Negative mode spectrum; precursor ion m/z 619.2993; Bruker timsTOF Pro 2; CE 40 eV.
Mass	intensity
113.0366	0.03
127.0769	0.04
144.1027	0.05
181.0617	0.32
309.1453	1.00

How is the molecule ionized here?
[2M-H]-
What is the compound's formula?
C15H22N2O5
Compound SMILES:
CC(C)CC(CNC(=O)C(C)NC(=O)c1ccco1)C(=O)O
